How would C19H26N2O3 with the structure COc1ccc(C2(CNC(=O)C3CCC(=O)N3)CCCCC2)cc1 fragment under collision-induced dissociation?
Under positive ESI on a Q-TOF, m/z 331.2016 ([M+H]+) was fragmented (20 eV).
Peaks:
Dominant (30-100%): [121.065 [C8H9O+] / 129.066 [C5H9N2O2+] / 223.145 [C12H19N2O2+] / 331.203 [C19H27N2O3+]]
Intermediate (5-30%): [84.045 [C4H6NO+] / 95.086 [C7H11+] / 112.113 [C7H14N+] / 203.144 [C14H19O+]]
Minor (0-5%): [151.088 [C8H11N2O+]]
